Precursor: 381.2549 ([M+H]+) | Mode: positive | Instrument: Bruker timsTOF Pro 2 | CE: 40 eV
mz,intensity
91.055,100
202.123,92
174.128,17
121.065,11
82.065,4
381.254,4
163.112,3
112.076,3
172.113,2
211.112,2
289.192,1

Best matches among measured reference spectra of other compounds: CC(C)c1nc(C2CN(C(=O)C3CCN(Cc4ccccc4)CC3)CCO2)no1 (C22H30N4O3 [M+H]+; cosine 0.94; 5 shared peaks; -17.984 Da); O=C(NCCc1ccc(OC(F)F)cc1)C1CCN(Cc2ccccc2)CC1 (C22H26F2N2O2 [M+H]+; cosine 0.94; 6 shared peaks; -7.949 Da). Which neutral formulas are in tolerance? C19H35F3N2S (+0.8 ppm), C24H32N2O2 (+3.3 ppm), C21H36N2O2S (-5.6 ppm), C19H30F2N6 (-6.3 ppm), C21H33F5 (-6.9 ppm); 33 CHNOPSFCl formulas within 10 ppm. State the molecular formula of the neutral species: C24H32N2O2. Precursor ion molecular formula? C24H33N2O2+. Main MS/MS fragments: 202.123 C13H16NO+, 174.128 C12H16N+, 121.065 C8H9O+, 91.055 C7H7+, 82.065 C5H8N+. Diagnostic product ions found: 91.055 = benzyl/tropylium. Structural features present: amide, tertiary amine, benzene ring, piperidine. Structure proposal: CC(C)Oc1ccc(CCNC(=O)C2CCN(Cc3ccccc3)CC2)cc1.
